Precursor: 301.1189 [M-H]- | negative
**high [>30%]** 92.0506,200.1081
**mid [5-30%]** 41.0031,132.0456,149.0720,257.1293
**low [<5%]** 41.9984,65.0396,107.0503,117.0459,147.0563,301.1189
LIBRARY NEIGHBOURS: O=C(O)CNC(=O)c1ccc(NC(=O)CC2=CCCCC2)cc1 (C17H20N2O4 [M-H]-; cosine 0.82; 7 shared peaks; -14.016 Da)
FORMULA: C16H18N2O4
DIAGNOSTIC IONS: 41.9984 = cyanate
SMILES: O=C(O)CNC(=O)c1ccc(NC(=O)CC2C=CCC2)cc1
INSTRUMENT: Orbitrap ID-X, MSn scans merged into one pseudo-MS2
COLLISION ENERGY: merged NCE 20/30/40/60
